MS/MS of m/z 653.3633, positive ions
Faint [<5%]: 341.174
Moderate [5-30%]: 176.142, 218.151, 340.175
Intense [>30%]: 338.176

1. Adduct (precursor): [2M+Na]+
2. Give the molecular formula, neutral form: C16H29NO3S
3. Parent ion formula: C32H58N2NaO6S2+
4. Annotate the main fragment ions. 338.176 C16H29NNaO3S+, 218.151 C12H21NNaO+, 176.142 C10H19NNa+
5. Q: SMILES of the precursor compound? O=S(=O)(CC(=O)N(C1CCCC1)C1CCCC1)C(C)(C)C
6. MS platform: Bruker timsTOF Pro 2
7. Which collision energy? 40 eV
8. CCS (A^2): 258.2
